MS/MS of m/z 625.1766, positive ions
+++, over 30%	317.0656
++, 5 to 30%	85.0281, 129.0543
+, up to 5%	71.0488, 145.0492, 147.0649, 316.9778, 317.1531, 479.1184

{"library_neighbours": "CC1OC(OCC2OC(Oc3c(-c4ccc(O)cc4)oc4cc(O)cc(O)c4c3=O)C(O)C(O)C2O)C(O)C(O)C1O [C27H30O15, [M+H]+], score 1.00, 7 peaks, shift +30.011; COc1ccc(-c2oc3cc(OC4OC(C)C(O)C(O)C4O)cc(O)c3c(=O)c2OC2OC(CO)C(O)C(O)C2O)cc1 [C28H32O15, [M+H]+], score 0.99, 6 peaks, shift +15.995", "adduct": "[M+H]+", "neutral_mass": "624.1690", "candidate_formulas": "C28H32O16 (+0.5 ppm), C19H29ClF4N8O9 (+1.8 ppm), C23H37F4N2O7PS2 (-3.6 ppm), C32H23F3N8OS (+4.1 ppm), C24H33ClF3N6O4PS (+5.0 ppm); 526 CHNOPSFCl formulas within 5 ppm", "formula": "C28H32O16", "fragments": "317.0656 C16H13O7+; 129.0543 C6H9O3+; 85.0281 C4H5O2+; 71.0488 C4H7O+", "class": "Flavonoids / Flavonoid glycosides", "np_class": "Shikimates and Phenylpropanoids / Flavonoids / Flavonols", "smiles": "COc1cc(-c2oc3cc(O)cc(O)c3c(=O)c2OC2OC(COC3OC(C)C(O)C(O)C3O)C(O)C(O)C2O)ccc1O", "reported_from": "Calendula officinalis, Ginkgo biloba, among others", "instrument": "Orbitrap ID-X", "collision_energy": "NCE 20"}
